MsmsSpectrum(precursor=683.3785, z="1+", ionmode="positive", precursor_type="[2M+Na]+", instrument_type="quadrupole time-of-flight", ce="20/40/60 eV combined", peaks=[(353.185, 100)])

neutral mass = 330.1943
formula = C19H26N2O3
precursor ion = C38H52N4NaO6+
